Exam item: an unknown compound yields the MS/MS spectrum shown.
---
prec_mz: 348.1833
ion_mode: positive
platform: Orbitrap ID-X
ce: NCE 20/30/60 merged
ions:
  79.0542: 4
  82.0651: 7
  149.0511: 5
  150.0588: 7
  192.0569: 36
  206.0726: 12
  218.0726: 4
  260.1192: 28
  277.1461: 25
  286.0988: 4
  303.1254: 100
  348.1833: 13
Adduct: [M+H]+
Neutral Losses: C2H7N (dimethylamine or ethylamine) to 303.1254
Formula: C17H22FN5O2
Groups: urea, benzene ring, piperidine, aryl fluoride
Smiles: CCNC(=O)N1CCC(Cc2n[nH]c(=O)n2-c2ccccc2F)CC1
